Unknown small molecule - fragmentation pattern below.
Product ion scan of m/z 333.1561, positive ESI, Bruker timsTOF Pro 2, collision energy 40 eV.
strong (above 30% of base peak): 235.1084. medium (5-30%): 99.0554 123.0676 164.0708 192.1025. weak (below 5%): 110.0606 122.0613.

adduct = [M+H]+
neutral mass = 332.1485
precursor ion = C16H21N4O4+
fragments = 235.1084 C12H15N2O3+; 192.1025 C11H14NO2+; 164.0708 C9H10NO2+; 99.0554 C4H7N2O+
formula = C16H20N4O4
rdbe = 9
groups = methoxy, urea, pyridine
smiles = C1COC(c2ccnc(OC)c2)C(NC(=O)Nc2cc(C)on2)C1
